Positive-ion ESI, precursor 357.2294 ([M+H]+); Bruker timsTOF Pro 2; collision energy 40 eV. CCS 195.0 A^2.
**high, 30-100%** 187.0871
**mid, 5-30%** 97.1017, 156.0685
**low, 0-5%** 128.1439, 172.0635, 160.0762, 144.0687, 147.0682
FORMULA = C20H28N4O2
GROUPS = methoxy, urea, benzene ring, pyrazole
SMILES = COc1ccc(-n2ccc(CNC(=O)N(C)C3CCC(C)CC3)n2)cc1
